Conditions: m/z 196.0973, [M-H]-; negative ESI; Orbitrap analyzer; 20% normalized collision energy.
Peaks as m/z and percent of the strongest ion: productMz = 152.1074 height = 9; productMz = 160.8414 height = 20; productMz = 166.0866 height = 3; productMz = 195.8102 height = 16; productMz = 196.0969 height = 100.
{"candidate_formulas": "C5H16ClN5O (+1.2 ppm), C8H17F2NS (-2.0 ppm), C10H15NO3 (-3.1 ppm)", "formula": "C10H15NO3", "smiles": "O=C(O)C1CC(=O)N(C2CCCC2)C1"}
